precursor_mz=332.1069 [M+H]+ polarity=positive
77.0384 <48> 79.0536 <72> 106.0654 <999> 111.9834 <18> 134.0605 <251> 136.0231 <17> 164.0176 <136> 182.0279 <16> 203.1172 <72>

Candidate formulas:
C9H17N9OS2 (-0.4 ppm), C16H17N3O3S (+1.7 ppm), C10H22ClN3O5S (+8.3 ppm), C13H21N3O3S2 (-8.5 ppm); 67 CHNOPSFCl formulas within 10 ppm
Suggest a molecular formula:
C16H17N3O3S
Note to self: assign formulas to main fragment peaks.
203.1172 C12H15N2O+, 164.0176 C8H6NOS+, 134.0605 C8H8NO+, 106.0654 C7H8N+, 77.0384 C6H5+
What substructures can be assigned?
carboxylic acid, amide, pyridine, pyrrolidine, thiazole
Top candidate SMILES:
Cc1cnc(C(=O)N2CCCC2c2nc(C(=O)O)cs2)c(C)c1
Instrument:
Bruker timsTOF Pro 2
Which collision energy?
40 eV
Collision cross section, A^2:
169.9
